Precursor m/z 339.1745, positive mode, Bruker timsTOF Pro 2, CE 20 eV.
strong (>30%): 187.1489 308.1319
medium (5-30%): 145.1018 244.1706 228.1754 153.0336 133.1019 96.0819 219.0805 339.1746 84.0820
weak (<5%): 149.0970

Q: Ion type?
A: [M+H]+
Q: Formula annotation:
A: C17H26N2O3S
Q: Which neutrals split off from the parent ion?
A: CH5N (methylamine) to 308.1319
Q: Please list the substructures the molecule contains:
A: amide; sulfonamide; benzene ring; piperidine
Q: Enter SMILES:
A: CNS(=O)(=O)CC(=O)N1CCCCC1c1ccc(C(C)C)cc1
